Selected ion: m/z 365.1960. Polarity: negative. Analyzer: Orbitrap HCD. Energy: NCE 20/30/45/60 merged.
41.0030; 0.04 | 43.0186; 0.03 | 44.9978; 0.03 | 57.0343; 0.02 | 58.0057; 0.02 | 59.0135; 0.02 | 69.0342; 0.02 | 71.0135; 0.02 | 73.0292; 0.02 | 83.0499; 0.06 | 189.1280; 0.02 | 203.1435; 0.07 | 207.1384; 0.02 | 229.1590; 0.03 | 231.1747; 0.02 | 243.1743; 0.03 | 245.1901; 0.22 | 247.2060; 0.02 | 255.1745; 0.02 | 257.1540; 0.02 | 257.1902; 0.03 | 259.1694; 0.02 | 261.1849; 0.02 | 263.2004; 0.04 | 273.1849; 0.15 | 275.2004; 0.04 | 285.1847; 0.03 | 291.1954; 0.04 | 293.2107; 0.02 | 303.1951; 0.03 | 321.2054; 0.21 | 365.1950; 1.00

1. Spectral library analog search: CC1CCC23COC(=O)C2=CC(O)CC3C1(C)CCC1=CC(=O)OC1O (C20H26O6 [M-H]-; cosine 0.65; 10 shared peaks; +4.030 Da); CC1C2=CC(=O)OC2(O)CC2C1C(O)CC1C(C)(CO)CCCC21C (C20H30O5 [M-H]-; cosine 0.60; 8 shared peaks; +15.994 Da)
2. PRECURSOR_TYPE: [M-H]-
3. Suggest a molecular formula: C20H30O6
4. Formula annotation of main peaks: 321.2054 C19H29O4-, 275.2004 C18H27O2-, 273.1849 C18H25O2-, 263.2004 C17H27O2-, 245.1901 C17H25O-, 203.1435 C14H19O-, 83.0499 C5H7O-, 41.0030 C2HO-
5. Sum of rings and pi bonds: 6
6. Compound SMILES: CC1CCC2(C)C(CC(O)C(O)C23CO3)C1(C)CCC1=CC(O)OC1=O
7. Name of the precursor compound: challenge-230
